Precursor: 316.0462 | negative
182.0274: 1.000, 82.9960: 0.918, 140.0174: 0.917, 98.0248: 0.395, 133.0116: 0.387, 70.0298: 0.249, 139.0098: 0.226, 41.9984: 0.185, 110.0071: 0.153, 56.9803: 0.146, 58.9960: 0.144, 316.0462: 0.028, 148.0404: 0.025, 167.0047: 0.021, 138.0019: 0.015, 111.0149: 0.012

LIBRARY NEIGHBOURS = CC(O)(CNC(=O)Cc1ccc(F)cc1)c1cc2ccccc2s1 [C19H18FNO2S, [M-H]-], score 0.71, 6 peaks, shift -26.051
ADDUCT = [M-H]-
FORMULA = C16H15NO2S2
FRAGMENTS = 182.0274 C8H8NO2S-; 140.0174 C6H6NOS-; 139.0098 C6H5NOS-; 133.0116 C8H5S-; 98.0248 C4H4NO2-; 82.9960 C4H3S-; 70.0298 C3H4NO-; 41.9984 CNO-
DIAGNOSTIC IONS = 41.9984 = cyanate
SMILES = CC(O)(CNC(=O)c1ccsc1)c1cc2ccccc2s1
INSTRUMENT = Orbitrap ID-X, MSn scans merged into one pseudo-MS2
COLLISION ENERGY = merged NCE 15/20/40/60
